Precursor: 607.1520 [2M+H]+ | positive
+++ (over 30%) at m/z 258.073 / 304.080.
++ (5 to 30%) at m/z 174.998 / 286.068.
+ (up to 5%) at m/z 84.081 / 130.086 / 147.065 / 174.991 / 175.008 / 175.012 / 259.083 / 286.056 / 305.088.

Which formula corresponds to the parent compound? C13H12F3NO4. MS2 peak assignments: 286.068 C13H11F3NO3+, 258.073 C12H11F3NO2+, 84.081 C5H10N+. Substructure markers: 84.081 = tetrahydropyridinium (piperidine type). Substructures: carboxylic acid, amide, phenol, benzene ring, piperidine, aryl fluoride. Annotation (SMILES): O=C(O)C1CCCCN1C(=O)c1cc(F)c(F)c(O)c1F. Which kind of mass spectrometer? Bruker timsTOF Pro 2. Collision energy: 40 eV. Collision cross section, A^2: 223.5.
